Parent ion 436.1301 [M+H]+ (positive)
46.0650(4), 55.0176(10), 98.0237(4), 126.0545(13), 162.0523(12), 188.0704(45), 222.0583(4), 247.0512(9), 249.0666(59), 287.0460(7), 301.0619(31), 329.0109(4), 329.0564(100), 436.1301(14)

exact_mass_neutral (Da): 435.1228
Formula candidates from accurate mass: C21H20F3N3O2S (0.0 ppm), C15H22FN5O7S (+1.0 ppm), C19H22F4NO4P (+1.3 ppm), C17H23ClFN3O7 (+4.5 ppm); 114 CHNOPSFCl formulas within 5 ppm
Formula: C21H20F3N3O2S
Sum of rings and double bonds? 12
Which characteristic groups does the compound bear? amide; lactam; thioether; benzene ring; trifluoromethyl
Give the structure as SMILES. CCN1C(=O)C(CC(=O)Nc2cccc(C)c2)SC1=Nc1cccc(C(F)(F)F)c1
What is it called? 2-(3-ethyl-4-oxo-2-{[3-(trifluoromethyl)phenyl]imino}-1,3-thiazolidin-5-yl)-N-(3-methylphenyl)acetamide
MS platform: Orbitrap ID-X
Collision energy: NCE 30
